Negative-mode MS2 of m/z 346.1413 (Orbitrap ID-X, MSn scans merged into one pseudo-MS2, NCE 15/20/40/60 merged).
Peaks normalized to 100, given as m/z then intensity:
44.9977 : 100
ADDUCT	[M+HCOO]-
CANDIDATE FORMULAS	C9H19N9OS (-0.8 ppm), C16H19N3O3 (+1.5 ppm), C11H22F3N3OS (-1.6 ppm), C14H24NO4P (-4.0 ppm); 16 CHNOPSFCl formulas within 5 ppm
FORMULA	C16H19N3O3
SMILES	c1ccoc1-c1ncccc1CNC(=O)NC1CCOCC1
